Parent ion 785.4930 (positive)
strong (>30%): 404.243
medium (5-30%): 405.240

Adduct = [2M+Na]+
Formula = C22H31N5O
Fragments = 404.243 C22H31N5NaO+
Instrument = Bruker timsTOF Pro 2
Collision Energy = 20 eV
Ccs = 272.0
